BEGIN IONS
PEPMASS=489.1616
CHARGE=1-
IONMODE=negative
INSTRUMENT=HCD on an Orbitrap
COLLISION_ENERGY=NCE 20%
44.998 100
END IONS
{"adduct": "[M+HCOO]-", "neutral_mass": "444.1634", "formula": "C20H19F3N8O", "precursor_ion": "C21H20F3N8O3-", "smiles": "Cn1nc(C(=O)N2CCCN(c3ccc4nnc(C(F)(F)F)n4n3)CC2)c2ccccc21"}
